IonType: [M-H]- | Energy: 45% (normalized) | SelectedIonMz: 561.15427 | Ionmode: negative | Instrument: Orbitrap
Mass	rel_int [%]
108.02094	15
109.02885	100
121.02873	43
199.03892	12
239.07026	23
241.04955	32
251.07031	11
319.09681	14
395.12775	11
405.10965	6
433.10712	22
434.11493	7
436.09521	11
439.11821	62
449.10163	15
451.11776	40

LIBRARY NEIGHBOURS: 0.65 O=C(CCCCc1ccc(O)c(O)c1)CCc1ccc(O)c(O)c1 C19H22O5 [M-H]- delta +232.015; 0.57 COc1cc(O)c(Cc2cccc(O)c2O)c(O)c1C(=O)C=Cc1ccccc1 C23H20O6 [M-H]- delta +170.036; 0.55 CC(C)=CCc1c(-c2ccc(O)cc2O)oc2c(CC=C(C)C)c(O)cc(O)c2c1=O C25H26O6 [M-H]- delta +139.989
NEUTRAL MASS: 562.1628
CANDIDATE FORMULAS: C22H33Cl2N6O5P (-2.1 ppm), C34H26O8 (-2.2 ppm), C16H32Cl2F4N8O3S (-2.8 ppm), C32H27N4O2PS (+4.1 ppm); 360 CHNOPSFCl formulas within 5 ppm
FORMULA: C34H26O8
CLASS: 2-arylbenzofuran flavonoids
NP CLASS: Shikimates and Phenylpropanoids / Isoflavonoids
NAME: Albanol A
SMILES: c1c(-c2cc3ccc(O)cc3o2)cc(O)c2c1OC1(c3ccc(O)cc3O)Oc3cc(O)ccc3C3CC(C)=CC2C31
REPORTED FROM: Morus alba, Morus lhou, among others
